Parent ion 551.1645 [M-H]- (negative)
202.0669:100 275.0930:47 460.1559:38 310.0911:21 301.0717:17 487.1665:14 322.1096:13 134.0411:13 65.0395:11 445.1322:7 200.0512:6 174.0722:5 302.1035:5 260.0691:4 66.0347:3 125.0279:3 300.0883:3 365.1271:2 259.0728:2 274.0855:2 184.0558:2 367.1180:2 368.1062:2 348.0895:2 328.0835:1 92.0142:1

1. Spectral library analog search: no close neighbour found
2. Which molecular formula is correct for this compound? C30H22F2N6O3
3. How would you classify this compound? Benzenoids > Benzene and substituted derivatives > Anilides
4. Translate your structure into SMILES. Cc1ccc(C(=O)Nc2ccc(Oc3cc4cnn(C)c4cc3-c3cn[nH]c3)c(F)c2)c(=O)n1-c1ccc(F)cc1
5. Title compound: Merestinib
6. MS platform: Orbitrap ID-X
7. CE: 45% (normalized)
